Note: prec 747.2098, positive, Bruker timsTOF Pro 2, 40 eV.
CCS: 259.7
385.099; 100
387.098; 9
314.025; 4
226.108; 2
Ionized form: [2M+Na]+. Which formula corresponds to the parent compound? C18H19FN2O3S.
